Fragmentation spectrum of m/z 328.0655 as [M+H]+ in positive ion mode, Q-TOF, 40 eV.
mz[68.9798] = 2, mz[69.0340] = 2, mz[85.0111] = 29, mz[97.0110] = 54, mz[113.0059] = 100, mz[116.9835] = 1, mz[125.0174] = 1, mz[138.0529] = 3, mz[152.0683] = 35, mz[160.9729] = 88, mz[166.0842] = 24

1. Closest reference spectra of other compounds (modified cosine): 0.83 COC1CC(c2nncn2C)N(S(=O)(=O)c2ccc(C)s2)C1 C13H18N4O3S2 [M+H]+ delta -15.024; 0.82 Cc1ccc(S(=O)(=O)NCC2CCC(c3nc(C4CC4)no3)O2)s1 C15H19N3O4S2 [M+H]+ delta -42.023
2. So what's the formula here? C12H16F3NO2S2
3. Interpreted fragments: 166.0842 C7H11F3N+, 160.9729 C5H5O2S2+, 152.0683 C6H9F3N+, 97.0110 C5H5S+, 85.0111 C4H5S+
4. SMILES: Cc1csc(S(=O)(=O)N2CC(C(F)(F)F)CCC2C)c1
5. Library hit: 2-methyl-1-[(4-methylthiophen-2-yl)sulfonyl]-5-(trifluoromethyl)piperidine
